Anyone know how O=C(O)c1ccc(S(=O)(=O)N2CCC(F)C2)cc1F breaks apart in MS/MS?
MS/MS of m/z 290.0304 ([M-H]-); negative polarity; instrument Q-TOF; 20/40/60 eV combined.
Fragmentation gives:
246.0406=1.00;
94.0217=0.18;
157.9840=0.10;
138.9856=0.08;
206.0273=0.07;
226.0340=0.06;
74.0157=0.03;
152.0185=0.03
Collision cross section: 162.2
